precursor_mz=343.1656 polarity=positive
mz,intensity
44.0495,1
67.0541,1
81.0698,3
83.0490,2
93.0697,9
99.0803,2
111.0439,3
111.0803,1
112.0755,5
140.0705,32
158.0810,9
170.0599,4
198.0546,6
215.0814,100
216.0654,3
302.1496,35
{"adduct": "[M+H]+", "candidate_formulas": "C19H28ClFS (-0.3 ppm), C19H22N2O4 (+1.1 ppm), C12H19F5N6 (-2.4 ppm), C14H23ClN6O2 (+3.6 ppm); 27 CHNOPSFCl formulas within 5 ppm", "formula": "C19H22N2O4", "precursor_ion": "C19H23N2O4+", "smiles": "O=C(NC1(CCO)CCOCC1)c1noc2c1CCc1ccccc1-2", "instrument": "Orbitrap ID-X", "collision_energy": "NCE 20"}
